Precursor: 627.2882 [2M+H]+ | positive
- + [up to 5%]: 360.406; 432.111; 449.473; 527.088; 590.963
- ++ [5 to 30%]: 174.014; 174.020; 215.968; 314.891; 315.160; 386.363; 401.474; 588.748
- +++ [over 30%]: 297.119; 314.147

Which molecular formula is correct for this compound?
C15H18F3N3O
Report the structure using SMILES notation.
O=C(c1cnccc1C(F)(F)F)N1CCC2(CCCNC2)C1
Which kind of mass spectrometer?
Bruker timsTOF Pro 2
CE:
60 eV
CCS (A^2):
234.7
